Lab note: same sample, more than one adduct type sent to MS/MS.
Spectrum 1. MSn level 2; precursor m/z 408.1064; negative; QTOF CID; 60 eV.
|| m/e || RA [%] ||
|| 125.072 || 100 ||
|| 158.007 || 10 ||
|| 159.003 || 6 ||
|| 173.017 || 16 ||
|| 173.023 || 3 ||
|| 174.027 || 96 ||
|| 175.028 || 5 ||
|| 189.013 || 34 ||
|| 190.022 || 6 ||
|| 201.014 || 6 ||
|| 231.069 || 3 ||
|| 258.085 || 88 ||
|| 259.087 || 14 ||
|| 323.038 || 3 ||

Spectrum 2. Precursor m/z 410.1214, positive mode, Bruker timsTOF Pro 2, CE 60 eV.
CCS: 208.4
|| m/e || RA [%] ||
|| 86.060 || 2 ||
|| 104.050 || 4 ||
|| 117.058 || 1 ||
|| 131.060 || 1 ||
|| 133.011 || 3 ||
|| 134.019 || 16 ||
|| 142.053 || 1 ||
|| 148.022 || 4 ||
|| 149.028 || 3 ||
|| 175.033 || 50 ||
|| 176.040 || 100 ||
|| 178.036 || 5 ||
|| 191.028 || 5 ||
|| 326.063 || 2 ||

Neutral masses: 409.1137 from 408.1064 as [M-H]-; 409.1141 from 410.1214 as [M+H]+.
Formula: C18H23N3O4S2
Fragments: from the [M+H]+ precursor, 176.040 C9H8N2S+; 175.033 C9H7N2S+; 148.022 C8H6NS+
Name: 3-methyl-N-{4-[4-(morpholine-4-sulfonyl)phenyl]-1,3-thiazol-2-yl}butanamide
Smiles: CC(C)CC(=O)Nc1nc(-c2ccc(S(=O)(=O)N3CCOCC3)cc2)cs1
